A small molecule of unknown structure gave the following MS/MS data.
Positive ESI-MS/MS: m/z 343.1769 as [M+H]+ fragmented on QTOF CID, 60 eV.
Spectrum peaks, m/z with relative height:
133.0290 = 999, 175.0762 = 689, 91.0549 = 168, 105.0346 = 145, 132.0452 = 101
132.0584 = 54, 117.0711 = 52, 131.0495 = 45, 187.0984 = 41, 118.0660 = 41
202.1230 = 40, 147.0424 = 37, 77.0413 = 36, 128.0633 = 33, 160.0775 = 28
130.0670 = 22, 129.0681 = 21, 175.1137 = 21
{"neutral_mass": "342.1692", "precursor_ion": "C18H23N4O3+", "fragments": "133.0290 C8H5O2+, 132.0584 C7H6N3+, 132.0452 C8H6NO+, 105.0346 C7H5O+, 91.0549 C7H7+", "diagnostic_ions": "91.0549 = benzyl/tropylium, 77.0413 = phenyl", "formula": "C18H22N4O3", "rdbe": "10", "groups": "amide; methoxy; benzene ring; pyrazole", "smiles": "COc1ccc(CNC(=O)CNC(=O)C2CCc3[nH]ncc3C2)cc1", "name": "N-[(4-methoxyphenyl)methyl]-2-[(4,5,6,7-tetrahydro-1H-indazol-5-yl)formamido]acetamide"}
